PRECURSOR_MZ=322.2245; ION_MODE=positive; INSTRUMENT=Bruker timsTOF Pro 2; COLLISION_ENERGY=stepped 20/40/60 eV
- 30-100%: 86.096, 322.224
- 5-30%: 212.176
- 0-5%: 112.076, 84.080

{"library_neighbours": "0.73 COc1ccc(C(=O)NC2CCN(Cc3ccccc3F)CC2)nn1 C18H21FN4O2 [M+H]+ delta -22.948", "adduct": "[M+H]+", "candidate_formulas": "C16H27N5O2 (+2.3 ppm), C15H32ClN3O2 (-3.4 ppm), C15H31NO6 (+6.5 ppm); 10 CHNOPSFCl formulas within 10 ppm", "formula": "C16H27N5O2", "precursor_ion": "C16H28N5O2+", "smiles": "CCN(CC)CC(=O)N1CCN(Cc2noc(C3CC3)n2)CC1"}
